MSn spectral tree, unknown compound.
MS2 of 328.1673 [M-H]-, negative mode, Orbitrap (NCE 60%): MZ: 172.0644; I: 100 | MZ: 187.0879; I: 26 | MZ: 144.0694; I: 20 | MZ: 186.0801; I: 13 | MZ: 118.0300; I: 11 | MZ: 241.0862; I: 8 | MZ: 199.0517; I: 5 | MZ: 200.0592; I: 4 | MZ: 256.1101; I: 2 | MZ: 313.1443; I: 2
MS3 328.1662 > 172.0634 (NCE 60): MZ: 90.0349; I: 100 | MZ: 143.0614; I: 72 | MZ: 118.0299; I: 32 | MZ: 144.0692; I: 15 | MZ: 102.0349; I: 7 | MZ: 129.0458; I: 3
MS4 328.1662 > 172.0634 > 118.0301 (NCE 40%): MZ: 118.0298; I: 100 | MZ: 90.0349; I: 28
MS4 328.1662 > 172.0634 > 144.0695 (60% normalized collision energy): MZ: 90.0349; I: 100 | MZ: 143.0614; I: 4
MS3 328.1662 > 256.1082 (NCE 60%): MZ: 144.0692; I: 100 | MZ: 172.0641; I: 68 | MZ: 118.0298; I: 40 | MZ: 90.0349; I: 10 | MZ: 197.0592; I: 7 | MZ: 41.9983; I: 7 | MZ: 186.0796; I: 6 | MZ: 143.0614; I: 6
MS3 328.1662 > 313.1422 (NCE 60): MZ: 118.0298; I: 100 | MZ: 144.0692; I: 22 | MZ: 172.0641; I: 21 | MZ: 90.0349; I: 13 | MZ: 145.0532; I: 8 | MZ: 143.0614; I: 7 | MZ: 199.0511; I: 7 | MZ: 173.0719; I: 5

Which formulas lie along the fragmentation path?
C18H22N3O3- -(C8H14NO2)-> C10H8N2O- -(CO)-> C9H8N2-
C18H22N3O3- -(C4H8O)-> C14H14N3O2-
C18H22N3O3- -(CH3)-> C17H19N3O3-
Formula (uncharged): C18H23N3O3
Deduced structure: COc1cccc(-c2nc(C(=O)N3CCOCC3(C)C)c(C)[nH]2)c1
